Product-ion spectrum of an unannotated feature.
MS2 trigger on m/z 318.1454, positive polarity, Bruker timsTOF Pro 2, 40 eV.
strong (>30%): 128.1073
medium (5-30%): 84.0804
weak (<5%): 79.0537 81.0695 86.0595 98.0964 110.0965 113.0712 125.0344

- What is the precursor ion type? [M+H]+
- Predicted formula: C16H19N3O4
- Suggested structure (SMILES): C(O)C1CCCCN1Cc1nc(-c2ccc3c(c2)OCO3)no1
